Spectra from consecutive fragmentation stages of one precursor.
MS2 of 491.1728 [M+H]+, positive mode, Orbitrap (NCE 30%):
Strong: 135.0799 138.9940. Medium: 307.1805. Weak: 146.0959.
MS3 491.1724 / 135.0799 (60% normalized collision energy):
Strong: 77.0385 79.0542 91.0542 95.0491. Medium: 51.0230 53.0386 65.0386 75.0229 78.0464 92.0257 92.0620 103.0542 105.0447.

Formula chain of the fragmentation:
C28H28ClN2O4+, minus C19H17ClN2O3 gives C9H11O+
{"formula": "C28H27ClN2O4", "smiles": "CCc1ccc(N2C(=O)CC(N(CCc3ccc(OC)cc3)C(=O)c3ccc(Cl)cc3)C2=O)cc1"}
